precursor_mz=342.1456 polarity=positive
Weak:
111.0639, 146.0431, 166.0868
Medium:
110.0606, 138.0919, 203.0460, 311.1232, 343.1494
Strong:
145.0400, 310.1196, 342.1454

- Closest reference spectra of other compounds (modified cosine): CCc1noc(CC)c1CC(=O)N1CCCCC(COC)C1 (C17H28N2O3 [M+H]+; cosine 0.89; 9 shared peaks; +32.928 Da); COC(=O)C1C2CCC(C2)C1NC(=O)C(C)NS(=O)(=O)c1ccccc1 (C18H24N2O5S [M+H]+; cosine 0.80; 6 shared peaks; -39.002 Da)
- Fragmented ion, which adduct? [M+H]+
- Which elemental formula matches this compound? C18H19N3O4
- Main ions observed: 310.1196 C17H16N3O3+; 203.0460 C10H7N2O3+; 145.0400 C8H5N2O+; 138.0919 C8H12NO+; 110.0606 C6H8NO+
- Which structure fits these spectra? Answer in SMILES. CCc1noc(CC)c1Cc1nc(-c2cccc(C(=O)OC)c2)no1
- Name: methyl 3-{5-[(3,5-diethyl-1,2-oxazol-4-yl)methyl]-1,2,4-oxadiazol-3-yl}benzoate
- Instrument: Bruker timsTOF Pro 2
- Collision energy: 20 eV
- Collision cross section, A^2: 186.2
